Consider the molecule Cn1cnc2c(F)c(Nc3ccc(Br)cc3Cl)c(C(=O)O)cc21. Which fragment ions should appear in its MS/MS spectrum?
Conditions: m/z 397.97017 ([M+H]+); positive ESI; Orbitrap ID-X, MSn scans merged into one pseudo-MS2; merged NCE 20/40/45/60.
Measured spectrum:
81.01340: 158
125.00251: 179
149.05083: 813 C8H6FN2+
176.91008: 222
203.92102: 342 C6H4BrClN+
301.04126: 240 C15H9ClFN3O+
353.97984: 196 C14H11BrClFN3+
397.97001: 999 C15H11BrClFN3O2+
